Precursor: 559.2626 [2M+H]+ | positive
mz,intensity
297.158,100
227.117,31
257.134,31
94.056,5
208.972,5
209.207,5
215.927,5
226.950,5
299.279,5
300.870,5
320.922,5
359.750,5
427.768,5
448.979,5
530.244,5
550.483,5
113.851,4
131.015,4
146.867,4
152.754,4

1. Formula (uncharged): C15H18FNO3
2. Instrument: Bruker timsTOF Pro 2
3. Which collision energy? 40 eV
4. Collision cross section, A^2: 222.1
